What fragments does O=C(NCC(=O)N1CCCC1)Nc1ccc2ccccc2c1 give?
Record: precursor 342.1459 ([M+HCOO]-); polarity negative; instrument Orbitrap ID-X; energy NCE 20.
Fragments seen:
m/z & intensidad & asignación \\
44.998 & 62 &  \\
142.066 & 100 & C10H8N- \\
153.066 & 20 & C7H9N2O2- \\
296.139 & 89 & C17H18N3O2- \\
